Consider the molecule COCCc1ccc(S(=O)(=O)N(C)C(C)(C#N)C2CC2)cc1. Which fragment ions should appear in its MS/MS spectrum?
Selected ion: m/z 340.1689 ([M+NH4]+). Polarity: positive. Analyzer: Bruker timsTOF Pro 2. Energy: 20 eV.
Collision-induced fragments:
(323.1375,33)|(199.0441,39) <C9H11O3S+>|(199.0397,5)|(198.0574,100) <C9H12NO2S+>
